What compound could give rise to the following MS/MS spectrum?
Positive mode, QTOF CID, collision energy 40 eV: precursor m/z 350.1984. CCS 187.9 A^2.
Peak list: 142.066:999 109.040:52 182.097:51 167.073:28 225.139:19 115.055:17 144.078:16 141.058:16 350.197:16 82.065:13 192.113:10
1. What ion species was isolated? [M+H]+
2. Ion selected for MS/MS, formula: C20H24N5O+
3. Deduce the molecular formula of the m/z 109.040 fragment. C5H5N2O+
4. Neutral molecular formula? C20H23N5O
5. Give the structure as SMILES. Cn1cc(C(=O)NC2CCN(Cc3cccc4cccnc34)CC2)cn1
